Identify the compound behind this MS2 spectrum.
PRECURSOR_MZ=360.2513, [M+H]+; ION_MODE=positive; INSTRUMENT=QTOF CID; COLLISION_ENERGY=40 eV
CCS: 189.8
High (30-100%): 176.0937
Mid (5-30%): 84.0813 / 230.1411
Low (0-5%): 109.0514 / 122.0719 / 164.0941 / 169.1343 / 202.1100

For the [M+H]+ case the neutral comes to 360.2513 - 1.0073 = 359.2440 Da.
Mass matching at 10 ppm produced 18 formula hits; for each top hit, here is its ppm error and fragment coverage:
C15H30FN7O2 -1.3 ppm, 100%
C18H29N7O +1.9 ppm, 100%
C16H34N5O2P -2.8 ppm, 29%
C17H33N3O5 +5.6 ppm, 79%
C19H34FNO4 -8.8 ppm, 93%
Rather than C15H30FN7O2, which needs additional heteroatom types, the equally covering C18H29N7O is selected (+1.9 ppm, RDBE 8).
Annotated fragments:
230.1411 C12H16N5+, loss of C6H14N2O
202.1100 C10H12N5+, loss of C8H18N2O
176.0937 C8H10N5+, loss of C10H20N2O
164.0941 C7H10N5+, loss of C11H20N2O
84.0813 C5H10N+, loss of C13H20N6O; tetrahydropyridinium (piperidine type)
Verdict: Cc1nc2ncnn2c(N2CCC(N(C)CC(=O)NC(C)C)CC2)c1C (formula C18H29N7O).
